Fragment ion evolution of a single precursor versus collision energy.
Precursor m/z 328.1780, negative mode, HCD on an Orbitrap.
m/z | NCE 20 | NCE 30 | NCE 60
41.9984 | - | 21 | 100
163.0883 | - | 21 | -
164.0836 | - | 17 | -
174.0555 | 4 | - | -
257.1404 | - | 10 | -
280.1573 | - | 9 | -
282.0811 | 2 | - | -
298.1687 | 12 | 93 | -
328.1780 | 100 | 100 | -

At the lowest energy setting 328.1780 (C17H22N5O2-) is the base peak; at the highest, 41.9984 (CNO-) is.
1. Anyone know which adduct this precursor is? [M-H]-
2. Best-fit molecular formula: C17H23N5O2
3. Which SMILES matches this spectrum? Cc1c(C2OCCC2NC(=O)c2ccnc(N(C)C)c2)cnn1C
